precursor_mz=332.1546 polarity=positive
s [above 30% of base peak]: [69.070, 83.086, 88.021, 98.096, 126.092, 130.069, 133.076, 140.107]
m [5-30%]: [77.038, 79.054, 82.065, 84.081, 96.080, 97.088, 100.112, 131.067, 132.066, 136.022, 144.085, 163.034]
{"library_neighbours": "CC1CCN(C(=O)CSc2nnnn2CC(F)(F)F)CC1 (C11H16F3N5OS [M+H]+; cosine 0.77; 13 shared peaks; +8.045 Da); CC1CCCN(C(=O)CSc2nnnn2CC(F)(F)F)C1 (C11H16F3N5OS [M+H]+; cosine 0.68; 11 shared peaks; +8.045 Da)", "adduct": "[M+H]+", "candidate_formulas": "C16H21N5OS (+1.9 ppm), C13H27F2NO2S2 (+6.6 ppm), C17H22N3O2P (+7.1 ppm), C9H22FN5O7 (-9.1 ppm), C13H17N9O2 (-9.7 ppm); 42 CHNOPSFCl formulas within 10 ppm", "formula": "C16H21N5OS", "precursor_ion": "C16H22N5OS+", "groups": "amide; thioether; benzene ring; piperidine", "smiles": "C(=O)(CSc1nnnn1-c1cccc(C)c1)N1CCC(C)CC1", "instrument": "Bruker timsTOF Pro 2", "collision_energy": "60 eV", "ccs": "181.7"}
